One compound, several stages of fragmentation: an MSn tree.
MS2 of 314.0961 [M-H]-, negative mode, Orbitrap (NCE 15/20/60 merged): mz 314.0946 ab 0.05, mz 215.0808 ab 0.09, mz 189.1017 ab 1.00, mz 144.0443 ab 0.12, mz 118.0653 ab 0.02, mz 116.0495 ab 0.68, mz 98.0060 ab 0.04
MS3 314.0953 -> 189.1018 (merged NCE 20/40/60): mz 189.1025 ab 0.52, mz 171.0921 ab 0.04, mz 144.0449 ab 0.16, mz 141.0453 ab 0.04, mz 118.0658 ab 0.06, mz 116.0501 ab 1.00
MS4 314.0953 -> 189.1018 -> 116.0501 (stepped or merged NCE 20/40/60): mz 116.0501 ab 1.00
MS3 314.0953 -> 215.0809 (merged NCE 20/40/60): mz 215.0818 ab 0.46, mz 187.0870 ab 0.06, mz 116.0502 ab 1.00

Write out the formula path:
C16H16N3O2S- -(C4H5NS)-> C12H11N2O2-
Question: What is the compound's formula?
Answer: C16H17N3O2S
Question: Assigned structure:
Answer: CCNC(=O)C1Cc2ccccc2N1C(=O)Nc1cccs1
